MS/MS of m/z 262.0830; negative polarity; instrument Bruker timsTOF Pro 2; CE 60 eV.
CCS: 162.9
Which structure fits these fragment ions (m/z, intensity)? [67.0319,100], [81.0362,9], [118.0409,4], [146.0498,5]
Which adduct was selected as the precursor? [M-H]-. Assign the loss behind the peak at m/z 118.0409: C6H8O4. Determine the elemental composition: C12H13N3O4. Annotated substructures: carboxylic acid; amide; furan; imidazole. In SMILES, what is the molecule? Cc1coc(C(=O)NCCn2cnc(C(=O)O)c2)c1.
